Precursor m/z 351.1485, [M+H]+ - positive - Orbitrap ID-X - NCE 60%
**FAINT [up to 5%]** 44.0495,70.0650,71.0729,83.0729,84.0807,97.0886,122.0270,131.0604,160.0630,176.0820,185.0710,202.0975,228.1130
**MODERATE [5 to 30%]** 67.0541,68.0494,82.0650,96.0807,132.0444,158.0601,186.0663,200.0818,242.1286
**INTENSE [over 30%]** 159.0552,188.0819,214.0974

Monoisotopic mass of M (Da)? 350.1413. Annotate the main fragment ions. 242.1286 C14H16N3O+; 214.0974 C12H12N3O+; 200.0818 C11H10N3O+; 188.0819 C10H10N3O+; 159.0552 C9H7N2O+. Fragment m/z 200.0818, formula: C11H10N3O+. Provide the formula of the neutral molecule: C16H22N4O3S. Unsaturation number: 8. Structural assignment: CN(C1CCCN(c2nc3ccccc3c(=O)n2C)C1)S(C)(=O)=O.
